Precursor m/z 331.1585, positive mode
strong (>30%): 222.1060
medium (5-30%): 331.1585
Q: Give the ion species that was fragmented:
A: [M+H]+
Q: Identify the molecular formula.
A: C17H22N4OS
Q: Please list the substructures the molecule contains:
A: pyridine; piperidine
Q: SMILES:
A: Cc1cnccc1OCC1CCN(c2nc(C3CC3)ns2)CC1
Q: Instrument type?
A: Orbitrap ID-X
Q: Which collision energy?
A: 15% (normalized)
